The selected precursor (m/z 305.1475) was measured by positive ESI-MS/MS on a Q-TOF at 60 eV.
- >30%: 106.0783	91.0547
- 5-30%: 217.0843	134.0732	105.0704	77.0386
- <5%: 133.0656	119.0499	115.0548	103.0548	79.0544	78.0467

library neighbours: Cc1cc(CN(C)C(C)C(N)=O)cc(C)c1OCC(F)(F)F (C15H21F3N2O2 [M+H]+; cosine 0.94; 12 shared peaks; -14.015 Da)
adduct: [M+H]+
formula: C14H19F3N2O2
precursor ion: C14H20F3N2O2+
fragments: 134.0732 C9H10O+, 105.0704 C8H9+, 91.0547 C7H7+
diagnostic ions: 91.0547 = benzyl/tropylium, 77.0386 = phenyl
smiles: Cc1cc(CN(C)CC(N)=O)cc(C)c1OCC(F)(F)F
